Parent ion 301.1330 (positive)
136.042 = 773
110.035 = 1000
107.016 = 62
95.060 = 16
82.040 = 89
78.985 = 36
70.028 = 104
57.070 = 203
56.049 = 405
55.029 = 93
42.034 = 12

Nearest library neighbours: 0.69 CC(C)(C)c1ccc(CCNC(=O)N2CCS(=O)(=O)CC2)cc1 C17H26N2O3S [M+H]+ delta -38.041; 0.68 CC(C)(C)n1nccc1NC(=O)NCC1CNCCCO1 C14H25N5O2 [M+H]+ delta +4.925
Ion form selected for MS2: [M+H]+
exact_mass_neutral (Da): 300.1256
Empirical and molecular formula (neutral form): C12H20N4O3S
Main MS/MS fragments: 136.042 C4H10NO2S+, 110.035 C4H4N3O+, 107.016 C3H7O2S+, 82.040 C3H4N3+, 70.028 C3H4NO+, 57.070 C4H9+, 56.049 C3H6N+, 55.029 C2H3N2+
Elucidated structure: CC(C)(C)n1cc(NC(=O)N2CCS(=O)(=O)CC2)cn1
Instrument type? Orbitrap ID-X
Which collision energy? 60% (normalized)
